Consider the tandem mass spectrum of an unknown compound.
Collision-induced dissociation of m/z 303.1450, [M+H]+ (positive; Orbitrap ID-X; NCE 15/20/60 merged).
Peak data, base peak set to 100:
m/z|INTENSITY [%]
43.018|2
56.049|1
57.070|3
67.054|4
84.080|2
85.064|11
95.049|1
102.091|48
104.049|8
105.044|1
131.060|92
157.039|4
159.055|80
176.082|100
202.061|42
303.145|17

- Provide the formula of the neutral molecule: C15H18N4O3
- Which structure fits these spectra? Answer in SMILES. O=C(NCc1nccnc1-c1ccoc1)NCC1CCCO1
